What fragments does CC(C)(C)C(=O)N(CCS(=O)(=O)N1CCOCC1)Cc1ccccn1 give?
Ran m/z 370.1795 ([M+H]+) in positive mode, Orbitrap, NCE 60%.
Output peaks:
41.039 <3>
57.070 <100>
92.049 <3>
93.057 <4>
110.060 <19>
118.053 <3>
118.065 <5>
121.076 <14>
135.092 <12>
145.076 <2>
159.092 <3>
187.123 <3>
199.054 <11>
227.049 <6>
283.111 <4>
